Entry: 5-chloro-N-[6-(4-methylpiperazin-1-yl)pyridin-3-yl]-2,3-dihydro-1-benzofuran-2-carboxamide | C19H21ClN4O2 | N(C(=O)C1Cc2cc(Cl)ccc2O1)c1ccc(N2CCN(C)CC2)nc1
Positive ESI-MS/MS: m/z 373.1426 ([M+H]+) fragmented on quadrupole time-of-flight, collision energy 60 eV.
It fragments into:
#ProductMz,Relative intensity,label
93.045,11,C5H5N2+
108.068,10,C6H8N2+
119.024,18,C6H3N2O+
119.061,7,C7H7N2+
120.069,7,C7H8N2+
125.016,9,C7H6Cl+
134.072,8,C7H8N3+
135.056,7,C7H7N2O+
135.079,23,
136.087,43,C7H10N3+
160.087,9,C9H10N3+
161.094,6,
162.067,100,C8H8N3O+
188.082,8,C10H10N3O+
288.090,31,C15H15ClN3O+
Collision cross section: 199.6
